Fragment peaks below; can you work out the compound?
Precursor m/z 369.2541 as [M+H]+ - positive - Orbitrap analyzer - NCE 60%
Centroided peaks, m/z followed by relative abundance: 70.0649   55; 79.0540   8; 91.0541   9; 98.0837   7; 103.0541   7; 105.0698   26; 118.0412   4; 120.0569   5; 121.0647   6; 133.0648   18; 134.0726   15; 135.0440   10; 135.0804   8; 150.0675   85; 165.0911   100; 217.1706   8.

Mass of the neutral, [M+H]+ basis: 369.2541 - 1.0073 = 368.2468 Da
At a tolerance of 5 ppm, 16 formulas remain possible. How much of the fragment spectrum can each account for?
C23H32N2O2 +1.2 ppm, 98%
C20H33FN2O3 -1.9 ppm, 100%
C21H37O3P -3.3 ppm, 81%
Tie-break: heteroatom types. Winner C23H32N2O2 (+1.2 ppm, RDBE 9); runner-up C20H33FN2O3 needs more element kinds.
Identify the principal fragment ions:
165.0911 C10H13O2+, loss of C13H20N2
150.0675 C9H10O2+, loss of C14H23N2
133.0648 C9H9O+, loss of C14H24N2O
105.0698 C8H9+, loss of C15H24N2O2
70.0649 C4H8N+, loss of C19H25NO2
Cleavage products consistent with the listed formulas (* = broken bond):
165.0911 *CCc1ccc(OC)c(OC)c1
150.0675 *Cc1ccc(OC)c(OC)c1
105.0698 *CCc1ccccc1
Compound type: Benzenoids > Benzene and substituted derivatives > Phenylpropylamines
Pretty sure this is Cutamesine, C23H32N2O2, SMILES COc1ccc(CCN2CCN(CCCc3ccccc3)CC2)cc1OC.
